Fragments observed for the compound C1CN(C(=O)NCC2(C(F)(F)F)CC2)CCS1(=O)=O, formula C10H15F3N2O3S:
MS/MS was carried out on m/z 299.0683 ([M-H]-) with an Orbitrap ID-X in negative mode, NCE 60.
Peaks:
{"mz": [41.9980, 63.9619, 64.9697, 70.0657, 78.9853, 134.0275],
 "h": [11, 100, 8, 3, 4, 2],
 "label": ["CNO-", "O2S-", "HO2S-", "C4H8N-", "CH3O2S-", "C4H8NO2S-"]}
